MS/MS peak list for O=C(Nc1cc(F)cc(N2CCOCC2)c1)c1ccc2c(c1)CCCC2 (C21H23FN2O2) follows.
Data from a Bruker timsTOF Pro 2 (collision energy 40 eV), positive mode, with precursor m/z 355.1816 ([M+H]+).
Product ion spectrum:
**big peaks (> 30 %)** 159.081
**mid-size peaks (5–30 %)** 91.055 [C7H7+]; 131.086 [C10H11+]
**small peaks (≤ 5 %)** 180.083 [C10H11FNO+]; 198.093; 355.183 [C21H24FN2O2+]
Collision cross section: 198.4
